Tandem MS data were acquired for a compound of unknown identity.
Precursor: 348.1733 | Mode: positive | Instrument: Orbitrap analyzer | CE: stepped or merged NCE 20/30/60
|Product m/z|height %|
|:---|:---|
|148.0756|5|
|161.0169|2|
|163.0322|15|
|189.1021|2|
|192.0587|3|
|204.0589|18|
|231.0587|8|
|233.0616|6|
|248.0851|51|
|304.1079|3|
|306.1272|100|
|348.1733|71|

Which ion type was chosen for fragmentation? [M+H]+
Exact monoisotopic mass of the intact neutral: 347.1667
Looking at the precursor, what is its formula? C18H26N3O2S+
Assign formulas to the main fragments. 306.1272 C15H20N3O2S+, 248.0851 C12H14N3OS+, 231.0587 C12H11N2OS+, 204.0589 C10H10N3S+
Formula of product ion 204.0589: C10H10N3S+
What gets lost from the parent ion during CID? C3H6 (propene) to 306.1272
Give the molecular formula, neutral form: C18H25N3O2S
What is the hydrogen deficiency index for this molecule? 8
Substructures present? aniline nitrogen; nitrile; thioether; pyridine; morpholine
Output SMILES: CC(C)Sc1nc(N2CCOCC2)c2c(c1C#N)CC(C)(C)OC2
